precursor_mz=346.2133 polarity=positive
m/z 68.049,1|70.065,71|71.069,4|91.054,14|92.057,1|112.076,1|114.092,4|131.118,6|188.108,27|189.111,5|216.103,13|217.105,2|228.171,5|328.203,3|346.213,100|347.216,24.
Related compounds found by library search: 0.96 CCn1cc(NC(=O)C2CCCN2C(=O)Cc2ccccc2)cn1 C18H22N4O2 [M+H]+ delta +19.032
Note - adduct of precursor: [M+H]+
Formula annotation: C19H27N3O3
Peak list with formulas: 216.103 C13H14NO2+; 188.108 C12H14NO+; 131.118 C6H15N2O+; 91.054 C7H7+; 70.065 C4H8N+
How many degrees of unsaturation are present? 8
Putative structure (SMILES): CN1CCOC(CNC(=O)C2CCCN2C(=O)Cc2ccccc2)C1
Which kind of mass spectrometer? Bruker timsTOF Pro 2
Collision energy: stepped 20/40/60 eV
Collision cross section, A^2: 175.0
